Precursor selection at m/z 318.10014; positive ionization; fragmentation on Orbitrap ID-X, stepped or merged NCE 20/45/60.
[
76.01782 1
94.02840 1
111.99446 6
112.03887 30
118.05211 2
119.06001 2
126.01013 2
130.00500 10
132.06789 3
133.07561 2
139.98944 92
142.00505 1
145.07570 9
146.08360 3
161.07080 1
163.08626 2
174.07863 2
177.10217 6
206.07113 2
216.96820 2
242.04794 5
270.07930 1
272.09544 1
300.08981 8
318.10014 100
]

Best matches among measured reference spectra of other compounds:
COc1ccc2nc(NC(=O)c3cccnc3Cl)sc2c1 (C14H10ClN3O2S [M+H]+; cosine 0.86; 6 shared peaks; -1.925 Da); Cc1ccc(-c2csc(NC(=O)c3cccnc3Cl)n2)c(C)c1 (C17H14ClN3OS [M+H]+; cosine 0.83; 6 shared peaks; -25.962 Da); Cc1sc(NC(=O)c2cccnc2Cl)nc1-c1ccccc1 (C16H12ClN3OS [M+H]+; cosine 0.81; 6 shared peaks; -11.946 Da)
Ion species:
[M+H]+
Anyone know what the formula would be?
C16H16ClN3O2
Interpreted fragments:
300.08981 C16H15ClN3O+, 242.04794 C13H9ClN3+, 177.10217 C10H13N2O+, 145.07570 C9H9N2+, 139.98944 C6H3ClNO+, 111.99446 C5H3ClN+
Suggested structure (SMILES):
c1(NC(=O)c2cccnc2Cl)ccccc1N1CCOCC1
